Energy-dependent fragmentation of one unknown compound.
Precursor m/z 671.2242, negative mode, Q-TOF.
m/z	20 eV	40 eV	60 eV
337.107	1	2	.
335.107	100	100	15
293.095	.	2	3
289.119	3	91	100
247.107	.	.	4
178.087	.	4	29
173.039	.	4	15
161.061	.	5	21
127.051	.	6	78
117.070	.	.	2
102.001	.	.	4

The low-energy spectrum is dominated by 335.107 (C16H19N2O4S-), the high-energy spectrum by 289.119 (C15H17N2O4-).
1. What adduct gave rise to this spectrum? [2M-H]-
2. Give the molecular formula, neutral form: C16H20N2O4S
3. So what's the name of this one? 3-[(3-acetyl-1,3-thiazolidin-4-yl)formamido]-2-benzylpropanoic acid
4. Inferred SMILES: CC(=O)N1CSCC1C(=O)NCC(Cc1ccccc1)C(=O)O
